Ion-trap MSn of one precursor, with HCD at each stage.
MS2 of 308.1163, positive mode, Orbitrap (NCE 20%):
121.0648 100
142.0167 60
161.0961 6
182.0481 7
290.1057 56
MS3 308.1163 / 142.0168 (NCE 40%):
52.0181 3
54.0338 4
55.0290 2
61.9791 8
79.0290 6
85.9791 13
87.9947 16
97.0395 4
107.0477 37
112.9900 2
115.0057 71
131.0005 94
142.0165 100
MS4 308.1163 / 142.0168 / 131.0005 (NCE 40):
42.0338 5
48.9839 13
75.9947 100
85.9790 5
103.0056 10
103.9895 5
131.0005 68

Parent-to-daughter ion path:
C15H19ClN3O2+, minus C10H14O2 gives C5H5ClN3+
Q: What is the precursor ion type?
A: [M+H]+
Q: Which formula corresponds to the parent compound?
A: C15H18ClN3O2
Q: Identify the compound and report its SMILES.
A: COc1ccc(CC(C)(O)CNc2ncc(Cl)cn2)cc1
Q: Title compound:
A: 1-[(5-Chloropyrimidin-2-yl)amino]-3-(4-methoxyphenyl)-2-methylpropan-2-ol
